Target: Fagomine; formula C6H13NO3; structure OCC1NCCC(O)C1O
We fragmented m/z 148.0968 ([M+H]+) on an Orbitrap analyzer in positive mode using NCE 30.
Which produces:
peak_mz  intensity
71.0490  0.25
82.0649  0.16
84.0806  0.21
86.0599  1.00
94.0650  0.15
112.0756  0.52
130.0862  0.67
148.0969  0.63
